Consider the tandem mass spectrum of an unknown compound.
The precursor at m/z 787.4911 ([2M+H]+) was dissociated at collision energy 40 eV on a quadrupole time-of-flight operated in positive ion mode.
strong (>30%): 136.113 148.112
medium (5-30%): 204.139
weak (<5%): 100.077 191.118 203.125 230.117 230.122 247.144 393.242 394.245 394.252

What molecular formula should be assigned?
C24H31N3O2
Molecular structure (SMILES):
CCCNc1ccc(CNC(=O)N2CCCC3OC(c4ccccc4)CC32)cc1
Molecule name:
rac-(2R,3aR,7aR)-2-phenyl-N-{[4-(propylamino)phenyl]methyl}-octahydrofuro[3,2-b]pyridine-4-carboxamide
